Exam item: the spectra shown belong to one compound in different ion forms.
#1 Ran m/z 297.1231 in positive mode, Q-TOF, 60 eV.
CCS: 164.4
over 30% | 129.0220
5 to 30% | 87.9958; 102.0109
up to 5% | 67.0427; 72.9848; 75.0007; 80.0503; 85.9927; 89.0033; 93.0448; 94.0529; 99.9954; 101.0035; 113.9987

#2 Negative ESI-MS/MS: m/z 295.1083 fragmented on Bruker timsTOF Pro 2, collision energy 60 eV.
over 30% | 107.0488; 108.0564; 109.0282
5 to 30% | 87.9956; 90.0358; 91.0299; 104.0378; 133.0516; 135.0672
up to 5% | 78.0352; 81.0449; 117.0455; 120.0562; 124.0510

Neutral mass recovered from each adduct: 296.1158 from 297.1231 as [M+H]+, 296.1156 from 295.1083 as [M-H]-.
{"formula": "C12H17ClN6O", "fragments": "from the [M-H]- precursor, 135.0672 C6H7N4-, 133.0516 C6H5N4-, 108.0564 C5H6N3-, 104.0378 C6H4N2-, 91.0299 C5H3N2-", "smiles": "COC1CN(Cc2c(Cl)cnn2C)CC1c1c[nH]nn1", "name": "4-[(3S,4S)-1-[(4-chloro-1-methyl-1H-pyrazol-5-yl)methyl]-4-methoxypyrrolidin-3-yl]-1H-1,2,3-triazole"}
